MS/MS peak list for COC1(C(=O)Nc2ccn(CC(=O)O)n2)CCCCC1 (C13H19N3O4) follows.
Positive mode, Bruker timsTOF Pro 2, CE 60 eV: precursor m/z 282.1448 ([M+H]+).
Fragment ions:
strong (>30%): 79.0550 81.0708 96.0562 122.0355
medium (5-30%): 66.0347 77.0397 79.0303 94.0405 95.0243 152.0461
weak (<5%): 69.0090 69.0460 107.0613 108.0571 113.0961
CCS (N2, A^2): 169.2
